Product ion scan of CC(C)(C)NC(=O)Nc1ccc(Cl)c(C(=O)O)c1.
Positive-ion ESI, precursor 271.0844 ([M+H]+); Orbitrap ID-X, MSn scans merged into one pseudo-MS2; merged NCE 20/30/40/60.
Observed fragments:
m/z,intensité,attribution
48.984,18,
72.984,35,
98.999,15,
123.995,100,C6H3ClN+
179.985,89,C8H3ClNO2+
179.995,12,
197.011,40,C8H6ClN2O2+
215.022,15,C8H8ClN2O3+
